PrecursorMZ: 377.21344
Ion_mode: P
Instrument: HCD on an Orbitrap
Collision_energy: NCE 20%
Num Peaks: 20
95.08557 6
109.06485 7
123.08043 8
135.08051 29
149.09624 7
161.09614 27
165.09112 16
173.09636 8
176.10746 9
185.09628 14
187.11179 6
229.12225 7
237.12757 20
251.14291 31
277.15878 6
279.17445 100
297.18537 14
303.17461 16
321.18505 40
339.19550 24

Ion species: [M+H]+
Possible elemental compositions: C14H28N6O6 (-2.3 ppm), C22H32O3S (-2.8 ppm), C22H29FO4 (+3.1 ppm); 26 CHNOPSFCl formulas within 5 ppm
Which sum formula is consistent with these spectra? C22H29FO4
Enter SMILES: CC(=O)C1(O)CCC2C3CC(C)C4=CC(=O)C=CC4(C)C3(F)C(O)CC21C
Assigned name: fluorometholone
